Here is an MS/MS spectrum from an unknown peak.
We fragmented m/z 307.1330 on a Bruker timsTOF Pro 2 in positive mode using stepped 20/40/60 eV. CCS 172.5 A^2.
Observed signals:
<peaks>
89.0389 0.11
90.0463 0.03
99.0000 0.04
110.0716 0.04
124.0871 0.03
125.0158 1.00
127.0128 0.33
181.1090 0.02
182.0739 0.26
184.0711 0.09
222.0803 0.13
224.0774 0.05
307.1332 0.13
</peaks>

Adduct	[M+H]+
Formula	C15H19ClN4O
Smiles	c1cc(CN(CC)CC(=O)Nc2ccn(C)n2)ccc1Cl
